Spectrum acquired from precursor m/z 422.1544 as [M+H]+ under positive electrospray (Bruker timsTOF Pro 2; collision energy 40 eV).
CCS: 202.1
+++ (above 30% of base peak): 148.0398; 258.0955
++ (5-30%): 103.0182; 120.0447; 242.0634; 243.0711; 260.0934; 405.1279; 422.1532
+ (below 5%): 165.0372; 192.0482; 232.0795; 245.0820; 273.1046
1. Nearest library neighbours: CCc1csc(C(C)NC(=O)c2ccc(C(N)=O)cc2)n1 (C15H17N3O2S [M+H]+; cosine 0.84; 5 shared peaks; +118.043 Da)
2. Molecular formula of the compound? C23H23N3O3S
3. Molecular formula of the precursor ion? C23H24N3O3S+
4. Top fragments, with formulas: 258.0955 C15H16NOS+, 243.0711 C14H13NOS+, 148.0398 C8H6NO2+
5. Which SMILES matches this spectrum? COc1ccccc1-c1csc(C2CCCN(C(=O)c3ccc(C(N)=O)cc3)C2)n1
